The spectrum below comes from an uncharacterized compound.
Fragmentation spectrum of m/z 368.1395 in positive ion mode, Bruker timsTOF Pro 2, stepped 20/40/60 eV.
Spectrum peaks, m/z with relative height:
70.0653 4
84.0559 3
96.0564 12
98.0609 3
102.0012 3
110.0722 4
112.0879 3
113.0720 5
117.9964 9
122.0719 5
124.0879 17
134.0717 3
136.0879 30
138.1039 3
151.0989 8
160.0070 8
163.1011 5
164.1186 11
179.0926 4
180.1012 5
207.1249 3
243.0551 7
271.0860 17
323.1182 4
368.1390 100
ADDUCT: [M+H]+
PRECURSOR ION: C15H22N5O4S+
FORMULA: C15H21N5O4S
GROUPS: lactam; sulfonamide; pyrazole
SMILES: CCn1nccc1N1CCCC(NS(=O)(=O)c2c(C)noc2C)C1=O
